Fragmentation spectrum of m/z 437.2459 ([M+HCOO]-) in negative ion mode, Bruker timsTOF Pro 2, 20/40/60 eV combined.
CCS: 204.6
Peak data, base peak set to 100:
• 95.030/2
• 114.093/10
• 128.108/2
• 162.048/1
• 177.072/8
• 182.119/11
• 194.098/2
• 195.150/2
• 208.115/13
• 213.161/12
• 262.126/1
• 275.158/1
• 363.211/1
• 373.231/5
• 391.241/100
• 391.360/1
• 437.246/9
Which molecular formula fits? C22H33FN2O3. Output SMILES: CC(C)CCC(=O)NCC1(O)CCN(C(=O)CC(C)(C)c2ccc(F)cc2)C1. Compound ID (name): N-({1-[3-(4-fluorophenyl)-3-methylbutanoyl]-3-hydroxypyrrolidin-3-yl}methyl)-4-methylpentanamide.
